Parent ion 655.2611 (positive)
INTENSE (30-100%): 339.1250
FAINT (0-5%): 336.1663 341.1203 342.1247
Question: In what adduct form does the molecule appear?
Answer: [2M+Na]+
Question: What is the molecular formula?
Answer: C16H20N4OS
Question: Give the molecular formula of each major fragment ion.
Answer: 339.1250 C16H20N4NaOS+
Question: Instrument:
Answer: Bruker timsTOF Pro 2
Question: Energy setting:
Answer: 20 eV
Question: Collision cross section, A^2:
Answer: 298.6
